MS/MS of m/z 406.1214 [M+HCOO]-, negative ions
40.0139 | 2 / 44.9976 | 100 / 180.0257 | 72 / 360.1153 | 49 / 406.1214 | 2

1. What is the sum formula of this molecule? C18H17F2N3O3
2. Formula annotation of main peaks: 360.1153 C18H16F2N3O3-
3. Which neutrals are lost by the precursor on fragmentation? CH2O2 (formic acid from the adduct) to 360.1153
4. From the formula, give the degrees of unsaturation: 11
5. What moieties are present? amide; benzene ring; aryl fluoride
6. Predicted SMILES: Cc1noc(C)c1CCC(=O)NCc1cc(-c2ccc(F)cc2F)on1
7. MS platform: Orbitrap ID-X
8. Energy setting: NCE 15
